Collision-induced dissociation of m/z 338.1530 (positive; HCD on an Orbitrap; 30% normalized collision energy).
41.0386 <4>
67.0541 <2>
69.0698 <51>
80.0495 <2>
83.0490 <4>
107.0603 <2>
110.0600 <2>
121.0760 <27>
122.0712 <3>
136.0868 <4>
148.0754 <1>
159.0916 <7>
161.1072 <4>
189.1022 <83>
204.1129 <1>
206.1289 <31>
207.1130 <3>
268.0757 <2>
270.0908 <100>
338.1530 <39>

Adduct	[M+H]+
Candidate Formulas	C16H23N3O3S (-0.9 ppm), C11H23F4N3O2S (+3.0 ppm), C18H24ClNO3 (+3.7 ppm), C8H22ClF2N7O3 (+4.9 ppm); 24 CHNOPSFCl formulas within 5 ppm
Formula	C16H23N3O3S
Fragments	270.0908 C11H16N3O3S+; 189.1022 C11H13N2O+; 161.1072 C10H13N2+; 159.0916 C10H11N2+; 121.0760 C7H9N2+; 83.0490 C5H7O+; 69.0698 C5H9+; 41.0386 C3H5+
Smiles	CC1CC(NS(=O)(=O)c2cccc(N3CC4COCC4C3)n2)C1
